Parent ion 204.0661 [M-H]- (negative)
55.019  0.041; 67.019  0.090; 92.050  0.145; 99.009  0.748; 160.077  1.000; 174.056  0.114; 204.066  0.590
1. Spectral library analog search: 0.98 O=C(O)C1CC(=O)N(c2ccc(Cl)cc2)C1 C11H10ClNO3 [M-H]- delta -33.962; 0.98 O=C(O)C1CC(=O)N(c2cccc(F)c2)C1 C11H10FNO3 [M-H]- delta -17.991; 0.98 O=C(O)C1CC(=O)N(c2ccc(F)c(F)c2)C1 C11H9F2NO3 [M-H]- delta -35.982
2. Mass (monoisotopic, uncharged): 205.0739
3. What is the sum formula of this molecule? C11H11NO3
4. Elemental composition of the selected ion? C11H10NO3-
5. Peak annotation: 174.056 C10H8NO2-; 160.077 C10H10NO-; 99.009 C4H3O3-; 92.050 C6H6N-; 67.019 C4H3O-; 55.019 C3H3O-
6. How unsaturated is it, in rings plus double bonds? 7
7. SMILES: c1cccc(N2CC(C(=O)O)CC2=O)c1
8. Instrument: Orbitrap ID-X
9. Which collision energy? merged NCE 20/30/60
